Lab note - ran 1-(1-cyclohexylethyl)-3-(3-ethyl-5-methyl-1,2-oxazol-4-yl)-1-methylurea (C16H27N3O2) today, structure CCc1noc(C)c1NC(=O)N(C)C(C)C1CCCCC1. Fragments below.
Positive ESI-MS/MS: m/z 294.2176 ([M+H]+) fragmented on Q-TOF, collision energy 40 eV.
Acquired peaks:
strong (>30%): 69.070 [C5H9+] 111.118 [C8H15+]
medium (5-30%): 72.045
weak (<5%): 110.060 [C6H8NO+]
